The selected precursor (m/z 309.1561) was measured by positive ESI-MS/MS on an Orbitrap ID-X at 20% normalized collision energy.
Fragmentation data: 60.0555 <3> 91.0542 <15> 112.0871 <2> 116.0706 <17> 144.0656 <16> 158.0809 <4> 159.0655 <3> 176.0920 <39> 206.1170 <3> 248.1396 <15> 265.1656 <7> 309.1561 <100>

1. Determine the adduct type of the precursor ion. [M+H]+
2. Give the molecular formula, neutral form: C14H20N4O4
3. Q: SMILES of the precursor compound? c1ccccc1COC(=O)NC(CCCN=C(N)N)C(=O)O
4. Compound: (2S)-5-carbamimidamido-2-(phenylmethoxycarbonylamino)pentanoic acid
